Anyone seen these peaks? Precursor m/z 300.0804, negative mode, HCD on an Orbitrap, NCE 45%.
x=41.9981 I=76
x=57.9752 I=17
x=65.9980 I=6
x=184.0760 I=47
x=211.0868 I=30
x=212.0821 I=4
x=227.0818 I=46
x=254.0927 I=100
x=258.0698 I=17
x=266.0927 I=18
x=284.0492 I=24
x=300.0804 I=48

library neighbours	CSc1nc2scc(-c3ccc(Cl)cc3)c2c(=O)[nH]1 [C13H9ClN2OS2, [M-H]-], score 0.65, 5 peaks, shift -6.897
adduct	[M-H]-
candidate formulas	C9H18Cl2FN5O (+1.4 ppm), C10H15F4N3OS (+1.6 ppm), C8H18ClFN5O2P (+2.0 ppm), C15H15N3O2S (-2.7 ppm), C10H18F2NO5P (-4.6 ppm); 21 CHNOPSFCl formulas within 5 ppm
formula	C15H15N3O2S
fragments	254.0927 C14H12N3O2-, 211.0868 C13H11N2O-, 41.9981 CNO-
groups	lactam; thioether; benzene ring; pyrimidine
smiles	CSc1nc(=O)c2c([nH]1)NC(=O)CC2c1ccc(C)cc1
